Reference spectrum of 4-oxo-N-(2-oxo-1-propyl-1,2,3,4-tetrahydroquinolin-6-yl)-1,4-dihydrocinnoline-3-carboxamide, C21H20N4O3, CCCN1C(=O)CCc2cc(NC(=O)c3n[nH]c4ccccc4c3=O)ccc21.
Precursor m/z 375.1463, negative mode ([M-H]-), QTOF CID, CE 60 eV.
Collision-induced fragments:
DOMINANT, over 30%: 145.0409. INTERMEDIATE, 5 to 30%: 90.0356, 117.0458, 160.0637, 303.0895. MINOR, up to 5%: 118.0299, 317.1060.
CCS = 199.6
